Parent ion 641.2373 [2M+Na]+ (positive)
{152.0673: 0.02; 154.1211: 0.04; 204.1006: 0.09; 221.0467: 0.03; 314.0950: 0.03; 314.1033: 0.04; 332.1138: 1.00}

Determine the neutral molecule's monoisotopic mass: 309.1244. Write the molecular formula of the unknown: C15H20ClN3O2. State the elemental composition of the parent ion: C30H40Cl2N6NaO4+. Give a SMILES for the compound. CCCC(=O)N1CCCCC1C(=O)Nc1ncccc1Cl. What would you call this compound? 1-butanoyl-N-(3-chloropyridin-2-yl)piperidine-2-carboxamide. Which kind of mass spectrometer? Bruker timsTOF Pro 2. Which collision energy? 40 eV. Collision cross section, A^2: 241.5.
